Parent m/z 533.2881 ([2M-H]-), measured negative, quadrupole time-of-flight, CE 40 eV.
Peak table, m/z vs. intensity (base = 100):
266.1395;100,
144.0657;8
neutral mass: 267.1471
formula: C14H21NO4
precursor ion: C28H41N2O8-
fragments: 266.1395 C14H20NO4-, 144.0657 C6H10NO3-
smiles: O=C(CC1=CCCCC1)N1CCC(O)(C(=O)O)CC1
name: 1-[2-(cyclohex-1-en-1-yl)acetyl]-4-hydroxypiperidine-4-carboxylic acid
